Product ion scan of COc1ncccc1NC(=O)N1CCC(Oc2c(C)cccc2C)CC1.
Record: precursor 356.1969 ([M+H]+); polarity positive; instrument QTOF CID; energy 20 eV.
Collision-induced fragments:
151.0510,999 C7H7N2O2+ | 356.1977,870 C20H26N3O3+ | 206.1548,235 C13H20NO+ | 84.0818,124 C5H10N+ | 232.1341,68 C14H18NO2+ | 234.1248,27 C12H16N3O2+ | 110.0608,22 C6H8NO+
Collision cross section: 197.3
